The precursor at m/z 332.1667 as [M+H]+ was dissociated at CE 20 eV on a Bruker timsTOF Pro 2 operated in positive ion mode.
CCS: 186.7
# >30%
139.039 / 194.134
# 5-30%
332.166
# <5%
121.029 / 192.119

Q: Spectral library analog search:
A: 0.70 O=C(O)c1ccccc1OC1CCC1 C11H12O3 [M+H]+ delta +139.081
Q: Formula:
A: C19H22FNO3
Q: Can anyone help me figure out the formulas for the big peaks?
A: 194.134 C12H17FN+; 139.039 C7H7O3+; 121.029 C7H5O2+
Q: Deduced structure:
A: c1(F)ccccc1CC1CCN(Cc2cc(C(=O)O)c(C)o2)CC1
